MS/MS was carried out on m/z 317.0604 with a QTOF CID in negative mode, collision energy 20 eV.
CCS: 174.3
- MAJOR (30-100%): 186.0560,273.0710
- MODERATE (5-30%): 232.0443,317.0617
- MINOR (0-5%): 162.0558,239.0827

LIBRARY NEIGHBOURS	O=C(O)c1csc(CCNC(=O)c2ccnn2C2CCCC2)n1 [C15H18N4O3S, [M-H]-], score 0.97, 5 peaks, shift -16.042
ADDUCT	[M-H]-
CANDIDATE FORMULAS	C9H13F3N2O7 (+0.6 ppm), C15H14N2O4S (+0.8 ppm), C14H12FN4O2P (-1.6 ppm), C21H9F3 (+6.4 ppm), C8H14F3N4O4P (-8.8 ppm); 80 CHNOPSFCl formulas within 10 ppm
FORMULA	C15H14N2O4S
NEUTRAL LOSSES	CO2 (carbon dioxide) to 273.0710
SMILES	O=C(NCCc1nc(C(=O)O)cs1)c1ccc2c(c1)CCO2
NAME	2-{2-[(2,3-dihydro-1-benzofuran-5-yl)formamido]ethyl}-1,3-thiazole-4-carboxylic acid
